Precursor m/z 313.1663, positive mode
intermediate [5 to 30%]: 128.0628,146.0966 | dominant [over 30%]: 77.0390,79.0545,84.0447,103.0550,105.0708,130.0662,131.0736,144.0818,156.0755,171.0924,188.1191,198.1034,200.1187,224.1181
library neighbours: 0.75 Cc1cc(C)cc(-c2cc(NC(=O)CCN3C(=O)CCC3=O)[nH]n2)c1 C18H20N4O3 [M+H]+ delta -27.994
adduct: [M+H]+
formula: C17H20N4O2
fragments: 224.1181 C14H14N3+; 200.1187 C12H14N3+; 188.1191 C11H14N3+; 171.0924 C11H11N2+; 105.0708 C8H9+; 103.0550 C8H7+; 84.0447 C4H6NO+; 77.0390 C6H5+
smiles: C(C)(=O)N1CC(C(=O)Nc2cc(-c3cc(C)cc(C)c3)n[nH]2)C1
instrument: Bruker timsTOF Pro 2
collision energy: 60 eV
ccs: 177.3
